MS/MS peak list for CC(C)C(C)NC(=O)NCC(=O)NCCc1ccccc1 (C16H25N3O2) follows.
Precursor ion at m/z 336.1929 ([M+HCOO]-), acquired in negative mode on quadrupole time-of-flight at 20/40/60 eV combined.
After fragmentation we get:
177.103; 100 | 290.187; 33 | 91.055; 15 | 73.041; 4
